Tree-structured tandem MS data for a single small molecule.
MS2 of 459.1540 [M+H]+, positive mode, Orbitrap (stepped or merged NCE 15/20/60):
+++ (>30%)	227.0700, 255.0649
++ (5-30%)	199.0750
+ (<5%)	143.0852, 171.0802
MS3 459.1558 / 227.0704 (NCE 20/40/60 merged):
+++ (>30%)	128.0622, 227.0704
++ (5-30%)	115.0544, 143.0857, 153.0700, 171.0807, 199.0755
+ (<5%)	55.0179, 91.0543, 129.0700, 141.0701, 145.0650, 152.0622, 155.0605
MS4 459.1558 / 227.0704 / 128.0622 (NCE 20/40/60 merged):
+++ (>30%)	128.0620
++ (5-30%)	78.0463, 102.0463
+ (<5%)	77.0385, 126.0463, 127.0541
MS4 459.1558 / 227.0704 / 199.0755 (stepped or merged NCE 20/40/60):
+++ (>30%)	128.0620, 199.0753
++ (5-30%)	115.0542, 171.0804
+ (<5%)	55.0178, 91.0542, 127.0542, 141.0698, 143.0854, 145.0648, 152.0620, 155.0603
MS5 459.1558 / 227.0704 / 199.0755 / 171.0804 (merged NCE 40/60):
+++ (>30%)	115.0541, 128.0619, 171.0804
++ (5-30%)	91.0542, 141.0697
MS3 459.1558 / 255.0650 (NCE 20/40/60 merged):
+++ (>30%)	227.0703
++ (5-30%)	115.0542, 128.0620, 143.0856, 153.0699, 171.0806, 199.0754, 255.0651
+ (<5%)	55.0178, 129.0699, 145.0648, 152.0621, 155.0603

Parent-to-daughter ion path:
C26H23N2O6+, minus C12H12N2O3 gives C14H11O3+, minus C4H3O3 gives C10H8+
C26H23N2O6+, minus C12H12N2O3 gives C14H11O3+, minus CO gives C13H11O2+, minus CO gives C12H11O+
C26H23N2O6+, minus C11H12N2O2 gives C15H11O4+
{"formula": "C26H22N2O6", "smiles": "Cc1coc2cc3oc(=O)c(CC(=O)NC(Cc4c[nH]c5ccccc45)C(=O)O)c(C)c3cc12", "name": "EiM07-29544"}
